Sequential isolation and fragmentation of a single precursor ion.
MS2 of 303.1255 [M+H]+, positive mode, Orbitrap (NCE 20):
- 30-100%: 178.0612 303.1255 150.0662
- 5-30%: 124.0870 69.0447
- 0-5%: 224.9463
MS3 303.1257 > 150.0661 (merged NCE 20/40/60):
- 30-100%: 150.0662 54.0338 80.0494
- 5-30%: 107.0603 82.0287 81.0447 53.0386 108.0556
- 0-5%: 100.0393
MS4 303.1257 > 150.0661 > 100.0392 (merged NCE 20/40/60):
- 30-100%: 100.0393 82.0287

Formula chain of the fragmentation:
C15H16FN4O2+ -(C8H8FNO)-> C7H8N3O+
Q: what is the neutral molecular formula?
C15H15FN4O2
Proposed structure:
Cc1ccc(F)c(N2C(=O)NC(C)(Cn3cccn3)C2=O)c1
